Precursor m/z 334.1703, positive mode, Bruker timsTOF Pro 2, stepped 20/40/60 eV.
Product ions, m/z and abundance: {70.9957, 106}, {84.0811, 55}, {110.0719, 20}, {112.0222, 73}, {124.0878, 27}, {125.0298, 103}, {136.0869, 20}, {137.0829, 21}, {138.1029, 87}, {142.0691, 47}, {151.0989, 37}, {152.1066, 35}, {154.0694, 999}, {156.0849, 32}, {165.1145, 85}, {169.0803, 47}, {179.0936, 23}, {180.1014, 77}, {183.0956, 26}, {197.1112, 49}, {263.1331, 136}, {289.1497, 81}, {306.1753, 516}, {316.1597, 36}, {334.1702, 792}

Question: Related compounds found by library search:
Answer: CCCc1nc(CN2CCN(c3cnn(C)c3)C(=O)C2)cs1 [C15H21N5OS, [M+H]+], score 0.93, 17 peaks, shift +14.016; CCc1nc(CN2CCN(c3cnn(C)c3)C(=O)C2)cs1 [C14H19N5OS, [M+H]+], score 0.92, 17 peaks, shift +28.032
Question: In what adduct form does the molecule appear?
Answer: [M+H]+
Question: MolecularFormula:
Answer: C16H23N5OS
Question: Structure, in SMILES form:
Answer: Cn1cc(N2CCN(Cc3csc(CCCC)n3)CC2=O)cn1
